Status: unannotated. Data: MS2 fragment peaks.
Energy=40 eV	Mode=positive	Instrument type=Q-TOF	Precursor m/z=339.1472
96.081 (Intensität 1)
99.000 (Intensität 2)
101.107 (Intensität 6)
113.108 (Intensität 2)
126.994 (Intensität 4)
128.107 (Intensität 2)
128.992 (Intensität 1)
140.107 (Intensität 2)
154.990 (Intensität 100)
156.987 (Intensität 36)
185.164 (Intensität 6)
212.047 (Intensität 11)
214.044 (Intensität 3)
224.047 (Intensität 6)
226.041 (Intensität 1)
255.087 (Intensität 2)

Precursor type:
[M+H]+
Give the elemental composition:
C17H23ClN2O3
Q: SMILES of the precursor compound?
O=C(c1ccc(O)c(Cl)c1)N1CCCN(C2CCOCC2)CC1
